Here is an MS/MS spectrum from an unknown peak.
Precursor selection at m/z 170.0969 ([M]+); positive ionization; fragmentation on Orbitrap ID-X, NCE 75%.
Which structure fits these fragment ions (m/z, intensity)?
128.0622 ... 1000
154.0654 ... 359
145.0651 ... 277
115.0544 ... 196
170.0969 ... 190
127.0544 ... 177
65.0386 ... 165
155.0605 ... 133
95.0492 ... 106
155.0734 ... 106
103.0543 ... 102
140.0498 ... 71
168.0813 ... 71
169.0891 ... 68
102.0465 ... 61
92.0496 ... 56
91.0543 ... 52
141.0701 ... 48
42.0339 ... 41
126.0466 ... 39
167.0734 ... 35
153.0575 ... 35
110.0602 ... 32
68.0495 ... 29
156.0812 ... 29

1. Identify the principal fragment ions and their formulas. 169.0891 C12H11N+, 155.0734 C11H9N+, 154.0654 C11H8N+, 153.0575 C11H7N+, 92.0496 C6H6N+
2. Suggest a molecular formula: C12H12N+
3. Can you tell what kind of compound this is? Pyridines and derivatives / Phenylpyridines
4. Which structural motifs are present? benzene ring; pyridine
5. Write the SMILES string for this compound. C[n+]1ccc(-c2ccccc2)cc1
6. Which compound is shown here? Cyperquat
